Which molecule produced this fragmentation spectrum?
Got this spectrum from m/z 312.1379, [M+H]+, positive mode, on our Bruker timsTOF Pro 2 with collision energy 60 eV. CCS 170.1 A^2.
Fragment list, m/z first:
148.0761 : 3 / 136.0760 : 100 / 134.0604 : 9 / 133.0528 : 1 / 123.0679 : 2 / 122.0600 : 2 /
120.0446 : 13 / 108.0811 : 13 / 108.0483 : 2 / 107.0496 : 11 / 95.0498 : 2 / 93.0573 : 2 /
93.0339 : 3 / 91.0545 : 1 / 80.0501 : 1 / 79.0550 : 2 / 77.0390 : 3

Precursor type [M+H]+; M(neutral) = 312.1379 - 1.0073 = 311.1306 Da.
Of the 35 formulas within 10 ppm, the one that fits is C14H21N3O3S (+0.8 ppm, RDBE 6).
Consistent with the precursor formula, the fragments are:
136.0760 C8H10NO+, loss of C6H12N2O2S
134.0604 C8H8NO+, loss of C6H14N2O2S
120.0446 C7H6NO+, loss of C7H16N2O2S
108.0811 C7H10N+, loss of C7H12N2O3S
107.0496 C7H7O+, loss of C7H15N3O2S
77.0390 C6H5+, loss of C8H17N3O3S; phenyl
All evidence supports C14H21N3O3S with the connectivity O=S(=O)(N1CCCC1)N1CCN(c2ccccc2O)CC1.
